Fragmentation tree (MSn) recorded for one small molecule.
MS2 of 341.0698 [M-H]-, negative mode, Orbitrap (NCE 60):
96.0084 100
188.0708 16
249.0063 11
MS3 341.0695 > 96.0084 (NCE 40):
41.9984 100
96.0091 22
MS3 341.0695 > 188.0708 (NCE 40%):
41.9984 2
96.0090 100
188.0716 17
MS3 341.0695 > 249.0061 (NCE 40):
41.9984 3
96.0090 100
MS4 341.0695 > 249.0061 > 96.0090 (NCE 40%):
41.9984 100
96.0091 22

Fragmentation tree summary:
C18H14ClN2O3- -(C14H12ClNO)-> C4H2NO2-
C18H14ClN2O3- -(C7H4ClNO)-> C11H10NO2-
C18H14ClN2O3- -(C7H8)-> C11H6ClN2O3- -(C7H4ClNO)-> C4H2NO2-
1. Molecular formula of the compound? C18H15ClN2O3
2. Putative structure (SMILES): O=C(NN1C(=O)C2C3C=CC(C4CC34)C2C1=O)c1ccc(Cl)cc1
